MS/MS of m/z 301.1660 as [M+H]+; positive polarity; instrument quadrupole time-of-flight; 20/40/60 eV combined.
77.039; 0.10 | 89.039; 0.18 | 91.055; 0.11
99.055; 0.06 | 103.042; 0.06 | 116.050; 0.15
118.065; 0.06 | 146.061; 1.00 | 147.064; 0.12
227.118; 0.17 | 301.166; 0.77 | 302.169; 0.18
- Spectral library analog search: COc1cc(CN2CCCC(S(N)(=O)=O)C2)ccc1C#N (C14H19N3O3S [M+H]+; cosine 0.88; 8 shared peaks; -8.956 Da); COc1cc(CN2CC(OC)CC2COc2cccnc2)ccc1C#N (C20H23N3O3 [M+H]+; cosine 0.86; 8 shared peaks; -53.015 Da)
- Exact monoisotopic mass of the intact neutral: 300.1586
- Formula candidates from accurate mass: C16H20N4O2 (+0.3 ppm), C13H21FN4O3 (-3.5 ppm), C8H25ClN8S (-8.1 ppm); 28 CHNOPSFCl formulas within 10 ppm
- Molecular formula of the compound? C16H20N4O2
- Which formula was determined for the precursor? C16H21N4O2+
- Fragment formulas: 227.118 C14H15N2O+; 146.061 C9H8NO+; 118.065 C8H8N+; 116.050 C8H6N+; 103.042 C7H5N+; 91.055 C7H7+; 89.039 C7H5+; 77.039 C6H5+
- Diagnostic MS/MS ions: 91.055 = benzyl/tropylium, 77.039 = phenyl
- Annotated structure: COc1cc(CN2CCC3C(C2)NC(=O)N3C)ccc1C#N
